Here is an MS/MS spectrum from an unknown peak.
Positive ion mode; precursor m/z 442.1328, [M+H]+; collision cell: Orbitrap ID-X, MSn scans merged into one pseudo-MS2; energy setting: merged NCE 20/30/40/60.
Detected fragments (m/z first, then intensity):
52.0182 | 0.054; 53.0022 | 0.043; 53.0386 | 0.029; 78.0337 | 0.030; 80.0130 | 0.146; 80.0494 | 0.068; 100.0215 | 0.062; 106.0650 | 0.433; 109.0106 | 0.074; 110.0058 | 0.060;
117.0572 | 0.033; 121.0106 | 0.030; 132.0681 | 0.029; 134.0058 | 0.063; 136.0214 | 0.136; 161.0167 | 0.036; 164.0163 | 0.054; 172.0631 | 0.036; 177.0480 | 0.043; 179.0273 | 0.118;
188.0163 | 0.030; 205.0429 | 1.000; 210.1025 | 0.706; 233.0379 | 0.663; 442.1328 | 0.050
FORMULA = C24H19N5O2S
SMILES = CC(C(=O)Nc1ccccc1-c1cn2ccccc2n1)n1nc(-c2cccs2)ccc1=O
